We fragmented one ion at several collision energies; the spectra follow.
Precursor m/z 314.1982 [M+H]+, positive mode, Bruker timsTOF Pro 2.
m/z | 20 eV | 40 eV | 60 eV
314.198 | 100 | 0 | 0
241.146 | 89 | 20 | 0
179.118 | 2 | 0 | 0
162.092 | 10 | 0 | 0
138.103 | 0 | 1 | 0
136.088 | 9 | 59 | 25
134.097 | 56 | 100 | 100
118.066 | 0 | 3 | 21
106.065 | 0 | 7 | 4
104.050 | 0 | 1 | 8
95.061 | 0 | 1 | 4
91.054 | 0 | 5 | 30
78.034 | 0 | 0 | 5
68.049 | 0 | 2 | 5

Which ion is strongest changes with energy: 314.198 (C17H24N5O+) at the low end, 134.097 (C9H12N+) at the high end.
FORMULA: C17H23N5O
SMILES: c1(C(NC2CCc3nc(C)nn3C2)C(=O)N(C)C)ccccc1
